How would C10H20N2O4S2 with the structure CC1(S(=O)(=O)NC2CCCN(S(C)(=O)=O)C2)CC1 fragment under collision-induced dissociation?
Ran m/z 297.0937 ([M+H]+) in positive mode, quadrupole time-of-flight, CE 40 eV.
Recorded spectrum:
82.0656, 4% C5H8N+
83.0735, 8% C5H9N+
84.0812, 100% C5H10N+
108.0117, 16% C2H6NO2S+
162.0587, 30% C6H12NO2S+
